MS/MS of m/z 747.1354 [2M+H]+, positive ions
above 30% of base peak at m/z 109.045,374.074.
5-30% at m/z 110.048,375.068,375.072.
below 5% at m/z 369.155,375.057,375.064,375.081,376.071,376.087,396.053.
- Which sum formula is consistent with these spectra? C16H12FN5O3S
- MS2 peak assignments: 109.045 C7H6F+
- Identify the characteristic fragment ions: 109.045 = fluorobenzyl
- Unsaturation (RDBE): 13
- Best-matching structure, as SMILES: O=C(NCc1ccc(F)cc1)c1nc2n(n1)-c1ccccc1S(=O)(=O)N2
- Instrument: Bruker timsTOF Pro 2
- CE: 40 eV
- CCS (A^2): 274.1
